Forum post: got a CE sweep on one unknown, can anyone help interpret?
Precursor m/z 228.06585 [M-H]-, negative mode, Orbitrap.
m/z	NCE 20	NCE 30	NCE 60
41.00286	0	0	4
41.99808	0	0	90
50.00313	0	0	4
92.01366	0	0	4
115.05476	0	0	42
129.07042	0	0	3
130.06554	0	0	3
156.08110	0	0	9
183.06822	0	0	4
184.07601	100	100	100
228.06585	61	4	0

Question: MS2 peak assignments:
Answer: 184.07601 C12H10NO-; 41.99808 CNO-
Question: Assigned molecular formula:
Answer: C13H11NO3
Question: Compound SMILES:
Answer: Cc1cccc(-c2ccc(C(=O)O)c(=O)[nH]2)c1
